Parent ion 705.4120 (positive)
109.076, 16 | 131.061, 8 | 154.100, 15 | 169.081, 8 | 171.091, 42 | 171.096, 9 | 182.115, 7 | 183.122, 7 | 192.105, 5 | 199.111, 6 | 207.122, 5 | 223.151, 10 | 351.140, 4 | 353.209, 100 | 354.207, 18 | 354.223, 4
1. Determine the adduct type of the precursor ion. [2M+H]+
2. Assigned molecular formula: C19H24N6O
3. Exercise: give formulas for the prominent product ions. 353.209 C19H25N6O+; 171.091 C11H11N2+; 154.100 C7H12N3O+; 131.061 C8H7N2+; 109.076 C6H9N2+
4. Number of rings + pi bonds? 11
5. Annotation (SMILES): CN(C)c1nc(CN(C)C2CCN(c3ccc(C#N)cc3)C2)cc(=O)[nH]1
6. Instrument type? Bruker timsTOF Pro 2
7. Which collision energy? 60 eV
8. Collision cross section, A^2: 254.5
